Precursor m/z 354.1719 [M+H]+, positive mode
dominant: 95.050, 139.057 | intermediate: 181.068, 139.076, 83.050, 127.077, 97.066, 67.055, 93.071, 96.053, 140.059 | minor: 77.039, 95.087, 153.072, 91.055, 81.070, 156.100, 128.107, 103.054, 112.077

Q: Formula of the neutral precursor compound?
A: C18H24FNO5
Q: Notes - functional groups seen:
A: carboxylic acid, amide, methoxy, benzene ring, aryl fluoride
Q: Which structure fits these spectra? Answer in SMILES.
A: COc1ccc(CCC(=O)NCC(C(=O)O)C2CCOCC2)cc1F
Q: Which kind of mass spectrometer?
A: Bruker timsTOF Pro 2
Q: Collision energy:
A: 40 eV
Q: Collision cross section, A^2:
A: 176.0
